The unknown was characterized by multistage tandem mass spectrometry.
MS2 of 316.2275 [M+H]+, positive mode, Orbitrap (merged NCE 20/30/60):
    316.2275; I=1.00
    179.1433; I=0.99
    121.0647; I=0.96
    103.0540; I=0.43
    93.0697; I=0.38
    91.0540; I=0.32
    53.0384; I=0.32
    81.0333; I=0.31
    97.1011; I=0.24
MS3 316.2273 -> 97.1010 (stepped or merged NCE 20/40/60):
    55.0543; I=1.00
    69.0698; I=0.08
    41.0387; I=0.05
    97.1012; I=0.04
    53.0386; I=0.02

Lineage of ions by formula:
C20H30NO2+ -(C13H17NO2)-> C7H13+
formula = C20H29NO2
class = Benzenoids > Phenols > 1-hydroxy-2-unsubstituted benzenoids
smiles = c1cc(CCNC(=O)C=CC=CCCCCCCC)ccc1O
name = (2E,4E)-N-[2-(4-hydroxyphenyl)ethyl]dodeca-2,4-dienamide
reported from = Anacyclus pyrethrum
